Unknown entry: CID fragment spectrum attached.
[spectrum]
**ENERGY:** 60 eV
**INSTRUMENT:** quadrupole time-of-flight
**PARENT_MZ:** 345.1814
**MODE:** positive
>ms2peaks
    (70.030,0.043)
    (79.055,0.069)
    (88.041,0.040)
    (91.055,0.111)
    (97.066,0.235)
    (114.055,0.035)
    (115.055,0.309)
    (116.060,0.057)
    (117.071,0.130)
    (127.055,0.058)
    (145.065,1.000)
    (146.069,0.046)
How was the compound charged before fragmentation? [M+H]+
Candidate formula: C19H24N2O4
Total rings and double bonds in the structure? 9
Detected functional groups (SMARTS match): urea; benzene ring; morpholine; furan
Output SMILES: Cc1oc2ccccc2c1CNC(=O)N1CCOC2(CCCOC2)C1
